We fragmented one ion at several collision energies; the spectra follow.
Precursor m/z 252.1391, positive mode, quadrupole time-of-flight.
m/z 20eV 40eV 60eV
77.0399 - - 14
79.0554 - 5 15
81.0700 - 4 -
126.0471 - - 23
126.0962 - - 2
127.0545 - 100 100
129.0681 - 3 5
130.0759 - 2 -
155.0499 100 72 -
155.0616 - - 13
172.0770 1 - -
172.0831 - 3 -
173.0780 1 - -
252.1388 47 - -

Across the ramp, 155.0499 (C11H7O+) is the base peak at the low end and 127.0545 (C10H7+) at the high end.
Adduct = [M+H-H2O]+
Fragments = 155.0499 C11H7O+; 127.0545 C10H7+; 126.0471 C10H6+; 79.0554 C6H7+; 77.0399 C6H5+
Formula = C17H19NO2
Smiles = O=C(NCC1CCCC1O)c1ccc2ccccc2c1
Name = N-{[(1R,2S)-2-hydroxycyclopentyl]methyl}naphthalene-2-carboxamide
